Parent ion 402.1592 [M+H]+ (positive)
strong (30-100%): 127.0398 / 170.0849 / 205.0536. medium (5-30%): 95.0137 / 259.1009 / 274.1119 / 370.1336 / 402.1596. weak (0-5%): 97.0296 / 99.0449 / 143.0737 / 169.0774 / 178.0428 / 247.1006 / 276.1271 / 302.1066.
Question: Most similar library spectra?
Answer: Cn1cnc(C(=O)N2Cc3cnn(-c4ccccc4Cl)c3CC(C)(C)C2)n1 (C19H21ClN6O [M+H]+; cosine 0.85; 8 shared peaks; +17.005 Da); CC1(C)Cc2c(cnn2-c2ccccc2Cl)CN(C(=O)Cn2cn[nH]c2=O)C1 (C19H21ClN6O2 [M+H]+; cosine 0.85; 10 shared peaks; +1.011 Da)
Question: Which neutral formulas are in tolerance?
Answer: C13H24N9O2PS (+2.0 ppm), C12H29ClN7O2PS (-2.6 ppm), C21H24ClN3O3 (+3.3 ppm), C11H25Cl2F4N7 (+8.6 ppm); 122 CHNOPSFCl formulas within 10 ppm
Question: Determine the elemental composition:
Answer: C21H24ClN3O3
Question: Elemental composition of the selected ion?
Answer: C21H25ClN3O3+
Question: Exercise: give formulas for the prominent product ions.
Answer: 274.1119 C15H17ClN3+, 205.0536 C11H10ClN2+, 127.0398 C6H7O3+
Question: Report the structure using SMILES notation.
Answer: COC(=O)C1(C(=O)N2Cc3cnn(-c4ccccc4Cl)c3CC(C)(C)C2)CC1
Question: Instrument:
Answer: Bruker timsTOF Pro 2
Question: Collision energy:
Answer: 40 eV
Question: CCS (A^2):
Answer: 191.6
